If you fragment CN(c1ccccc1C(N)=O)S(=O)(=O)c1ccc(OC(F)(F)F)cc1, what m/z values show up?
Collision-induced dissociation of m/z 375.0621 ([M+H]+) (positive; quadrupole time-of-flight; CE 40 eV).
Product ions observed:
{"mz_array": [95.029, 104.050, 105.057, 116.050, 123.035, 132.045, 133.052, 150.079, 161.022, 175.037, 177.017, 179.032, 189.028, 224.983, 226.981, 279.050, 294.074, 358.035], "intensity_array": [38, 16, 28, 4, 3, 18, 28, 21, 100, 6, 10, 2, 77, 52, 4, 6, 19, 2]}
CCS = 174.9
